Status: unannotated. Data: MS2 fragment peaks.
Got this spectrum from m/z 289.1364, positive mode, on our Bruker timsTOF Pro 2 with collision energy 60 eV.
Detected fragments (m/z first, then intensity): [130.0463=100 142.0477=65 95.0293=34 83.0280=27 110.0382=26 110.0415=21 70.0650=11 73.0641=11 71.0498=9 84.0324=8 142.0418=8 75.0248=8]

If [M+H]+ is correct, the neutral compound is 289.1364 - 1.0073 = 288.1291 Da.
formula_candidates=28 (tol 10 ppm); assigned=C13H18F2N2O3; error=+2.0 ppm; rdbe=5
Given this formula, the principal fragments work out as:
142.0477 C7H6F2N+, loss of C6H13NO3
130.0463 C6H6F2N+, loss of C7H13NO3
110.0382 C6H5FN+, loss of C7H14FNO3
95.0293 C6H4F+, loss of C7H15FN2O3
73.0641 C4H9O+, loss of C9H10F2N2O2
71.0498 C4H7O+, loss of C9H12F2N2O2
70.0650 C4H8N+, loss of C9H11F2NO3
Cleavage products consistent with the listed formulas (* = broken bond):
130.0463 *Nc1ccc(F)cc1F
Hence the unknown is COCC(C)(CO)NCC(=O)Nc1ccc(F)cc1F, corresponding to C13H18F2N2O3.
